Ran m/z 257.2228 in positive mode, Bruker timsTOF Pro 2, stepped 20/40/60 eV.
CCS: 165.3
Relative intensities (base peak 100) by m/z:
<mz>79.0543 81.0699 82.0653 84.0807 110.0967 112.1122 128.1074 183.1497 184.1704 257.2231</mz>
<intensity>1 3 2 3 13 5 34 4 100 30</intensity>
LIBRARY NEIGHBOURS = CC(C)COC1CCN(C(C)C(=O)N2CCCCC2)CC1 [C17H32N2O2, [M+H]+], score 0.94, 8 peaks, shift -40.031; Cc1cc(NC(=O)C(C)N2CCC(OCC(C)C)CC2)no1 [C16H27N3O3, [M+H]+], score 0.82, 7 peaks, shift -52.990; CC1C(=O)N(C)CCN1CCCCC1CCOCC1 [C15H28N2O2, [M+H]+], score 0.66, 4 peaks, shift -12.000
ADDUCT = [M+H]+
CANDIDATE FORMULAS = C14H28N2O2 (+1.7 ppm)
FORMULA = C14H28N2O2
FRAGMENTS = 184.1704 C11H22NO+, 183.1497 C10H19N2O+, 128.1074 C7H14NO+, 112.1122 C7H14N+, 110.0967 C7H12N+
NAME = N,N-dimethyl-2-[4-(2-methylpropoxy)piperidin-1-yl]propanamide
SMILES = CC(C)COC1CCN(C(C)C(=O)N(C)C)CC1
